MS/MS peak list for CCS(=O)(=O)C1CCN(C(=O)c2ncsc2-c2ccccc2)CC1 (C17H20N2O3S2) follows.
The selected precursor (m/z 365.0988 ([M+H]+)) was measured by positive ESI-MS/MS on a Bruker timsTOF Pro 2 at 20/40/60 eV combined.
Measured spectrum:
188.0171/100
365.0995/35
133.0112/25
89.0392/9
160.0221/8
116.0495/3
206.0284/3
161.0063/3
Collision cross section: 180.6
